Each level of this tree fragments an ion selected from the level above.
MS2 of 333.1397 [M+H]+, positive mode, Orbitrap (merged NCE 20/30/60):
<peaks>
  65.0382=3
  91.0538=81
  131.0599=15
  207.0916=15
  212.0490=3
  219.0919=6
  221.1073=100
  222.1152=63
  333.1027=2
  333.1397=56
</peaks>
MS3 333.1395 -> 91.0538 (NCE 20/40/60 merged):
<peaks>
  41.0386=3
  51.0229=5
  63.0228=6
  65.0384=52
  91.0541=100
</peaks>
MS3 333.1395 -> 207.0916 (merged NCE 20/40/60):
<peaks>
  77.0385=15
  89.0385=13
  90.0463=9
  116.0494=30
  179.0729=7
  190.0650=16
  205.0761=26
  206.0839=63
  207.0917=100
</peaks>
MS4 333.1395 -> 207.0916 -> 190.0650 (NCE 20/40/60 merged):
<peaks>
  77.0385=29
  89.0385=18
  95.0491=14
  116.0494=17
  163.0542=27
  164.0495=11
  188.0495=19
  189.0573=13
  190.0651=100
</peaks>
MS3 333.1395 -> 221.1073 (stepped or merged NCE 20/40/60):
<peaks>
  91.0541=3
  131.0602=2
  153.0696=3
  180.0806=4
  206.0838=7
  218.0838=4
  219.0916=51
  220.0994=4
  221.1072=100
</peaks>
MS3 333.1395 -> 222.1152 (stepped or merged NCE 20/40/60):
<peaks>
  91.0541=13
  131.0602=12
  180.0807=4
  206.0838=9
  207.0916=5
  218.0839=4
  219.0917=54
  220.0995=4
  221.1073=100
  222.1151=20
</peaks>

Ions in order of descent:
C21H18FN2O+ -(C14H11FN2O)-> C7H7+
C21H18FN2O+ -(C7H7FO)-> C14H11N2+ -(H3N)-> C14H8N+
C21H18FN2O+ -(C6H5FO)-> C15H13N2+
C21H18FN2O+ -(C6H4FO)-> C15H14N2+
Provide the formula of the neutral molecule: C21H17FN2O. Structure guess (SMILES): Fc1ccc(OCc2nc3ccccc3n2Cc2ccccc2)cc1.
